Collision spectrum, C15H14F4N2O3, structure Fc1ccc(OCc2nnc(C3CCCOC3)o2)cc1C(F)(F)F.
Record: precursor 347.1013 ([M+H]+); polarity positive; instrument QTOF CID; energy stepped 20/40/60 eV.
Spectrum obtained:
(67.054, 4) (71.049, 6) (79.054, 3) (85.065, 8)
(95.049, 3) (105.070, 7) (110.048, 4) (113.060, 3)
(137.071, 4) (138.079, 3) (150.079, 9) (163.017, 3)
(168.090, 100) (307.090, 3) (327.096, 12) (347.102, 88)
